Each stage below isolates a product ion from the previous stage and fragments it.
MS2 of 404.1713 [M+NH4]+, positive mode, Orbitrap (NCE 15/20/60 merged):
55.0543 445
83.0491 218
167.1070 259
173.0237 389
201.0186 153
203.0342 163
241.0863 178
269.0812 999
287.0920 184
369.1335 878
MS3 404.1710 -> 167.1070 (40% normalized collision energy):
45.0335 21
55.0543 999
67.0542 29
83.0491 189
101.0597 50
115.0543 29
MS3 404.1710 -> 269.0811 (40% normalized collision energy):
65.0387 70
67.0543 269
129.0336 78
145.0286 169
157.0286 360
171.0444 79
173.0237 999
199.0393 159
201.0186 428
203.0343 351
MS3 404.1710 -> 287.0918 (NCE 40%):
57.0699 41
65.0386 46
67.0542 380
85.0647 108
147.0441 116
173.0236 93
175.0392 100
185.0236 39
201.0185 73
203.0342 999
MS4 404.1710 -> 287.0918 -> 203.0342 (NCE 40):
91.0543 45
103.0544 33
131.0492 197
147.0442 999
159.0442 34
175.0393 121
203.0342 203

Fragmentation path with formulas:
C21H26NO7+ -(C11H11NO5)-> C10H15O2+
C21H26NO7+ -(C5H13NO3)-> C16H13O4+
C21H26NO7+ -(C5H11NO2)-> C16H15O5+ -(C5H8O)-> C11H7O4+
Best-fit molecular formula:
C21H22O7
2D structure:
CC=C(C)C(=O)OC(COc1c2occc2cc2ccc(=O)oc12)C(C)(C)O
Identity:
Tomasin
